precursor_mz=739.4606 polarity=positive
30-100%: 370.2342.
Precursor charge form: [2M+H]+
Empirical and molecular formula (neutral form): C18H31N3O5
Which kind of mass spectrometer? Bruker timsTOF Pro 2
Collision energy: 20 eV
Collision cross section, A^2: 262.2
